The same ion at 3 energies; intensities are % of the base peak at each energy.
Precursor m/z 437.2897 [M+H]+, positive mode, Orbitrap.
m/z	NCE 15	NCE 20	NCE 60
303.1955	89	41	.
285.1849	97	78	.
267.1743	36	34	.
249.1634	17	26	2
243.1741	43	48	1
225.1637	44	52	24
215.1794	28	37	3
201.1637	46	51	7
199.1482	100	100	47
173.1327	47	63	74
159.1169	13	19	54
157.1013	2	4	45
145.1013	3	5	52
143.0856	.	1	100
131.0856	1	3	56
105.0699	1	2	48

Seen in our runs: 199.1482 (C15H19+) tops the low-energy scan, 143.0856 (C11H11+) tops the high-energy scan.
- Elemental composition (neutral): C25H40O6
- Compound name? Simvastatin acid
- Structure, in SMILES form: CCC(C)(C)C(=O)OC1CC(C)C=C2C=CC(C)C(CCC(O)CC(O)CC(=O)O)C21
